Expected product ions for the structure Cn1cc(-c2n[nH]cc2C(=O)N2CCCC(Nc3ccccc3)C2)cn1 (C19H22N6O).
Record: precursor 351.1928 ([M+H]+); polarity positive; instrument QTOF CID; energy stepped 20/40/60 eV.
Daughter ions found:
175.062 100
84.081 42
351.193 20
148.051 20
177.139 14
258.135 14
120.056 10
134.036 6
119.061 3
160.038 3
132.056 3
203.119 3
CCS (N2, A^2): 183.2
